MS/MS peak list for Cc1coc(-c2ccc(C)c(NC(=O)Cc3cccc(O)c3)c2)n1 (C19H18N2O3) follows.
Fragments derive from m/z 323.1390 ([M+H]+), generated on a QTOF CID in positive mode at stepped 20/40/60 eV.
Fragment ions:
strong (>30%): 107.049 [C7H7O+] 189.103 [C11H13N2O+] 323.140 [C19H19N2O3+]
medium (5-30%): 77.039 [C6H5+] 120.081 [C8H10N+] 133.076
weak (<5%): 174.079 [C10H10N2O+] 215.082 [C12H11N2O2+]
Collision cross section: 181.7
